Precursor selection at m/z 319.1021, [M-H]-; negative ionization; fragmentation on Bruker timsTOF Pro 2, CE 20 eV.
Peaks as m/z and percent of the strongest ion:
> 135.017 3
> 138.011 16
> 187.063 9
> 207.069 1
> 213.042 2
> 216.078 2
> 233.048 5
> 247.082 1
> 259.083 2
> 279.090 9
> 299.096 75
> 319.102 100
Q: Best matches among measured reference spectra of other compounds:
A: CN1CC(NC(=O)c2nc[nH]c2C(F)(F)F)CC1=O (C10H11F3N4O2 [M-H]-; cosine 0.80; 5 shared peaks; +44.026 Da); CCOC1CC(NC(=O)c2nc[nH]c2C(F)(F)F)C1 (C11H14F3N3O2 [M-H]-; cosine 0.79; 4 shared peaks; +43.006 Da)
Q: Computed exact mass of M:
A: 320.1096
Q: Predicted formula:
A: C12H15F3N4O3
Q: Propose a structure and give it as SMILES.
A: CCOC(=O)N1CCC(NC(=O)c2nc[nH]c2C(F)(F)F)C1
